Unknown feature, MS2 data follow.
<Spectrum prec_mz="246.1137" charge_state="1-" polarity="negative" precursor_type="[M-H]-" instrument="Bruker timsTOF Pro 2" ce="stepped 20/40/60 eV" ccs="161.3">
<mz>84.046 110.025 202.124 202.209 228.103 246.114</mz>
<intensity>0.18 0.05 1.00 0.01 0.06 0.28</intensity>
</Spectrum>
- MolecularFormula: C14H17NO3
- Deduced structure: C(=O)(O)C1CC1C(=O)NCCCc1ccccc1
